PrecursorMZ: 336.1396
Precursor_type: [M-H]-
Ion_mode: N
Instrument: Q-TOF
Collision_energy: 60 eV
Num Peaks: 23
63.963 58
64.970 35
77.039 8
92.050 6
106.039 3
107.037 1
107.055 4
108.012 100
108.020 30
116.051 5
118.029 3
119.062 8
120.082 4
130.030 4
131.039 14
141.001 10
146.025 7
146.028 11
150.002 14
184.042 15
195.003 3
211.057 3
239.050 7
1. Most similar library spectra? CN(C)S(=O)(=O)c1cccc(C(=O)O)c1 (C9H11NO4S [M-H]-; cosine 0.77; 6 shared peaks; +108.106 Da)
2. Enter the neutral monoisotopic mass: 337.1460
3. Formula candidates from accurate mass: C16H23N3O3S (+2.6 ppm), C14H25F2N3S2 (+3.2 ppm), C12H23N3O8 (-4.9 ppm), C15H26Cl2FN3 (-5.7 ppm); 47 CHNOPSFCl formulas within 10 ppm
4. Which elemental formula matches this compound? C16H23N3O3S
5. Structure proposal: CCNS(=O)(=O)c1cccc(CNC(=O)N2CC3CCC3C2)c1
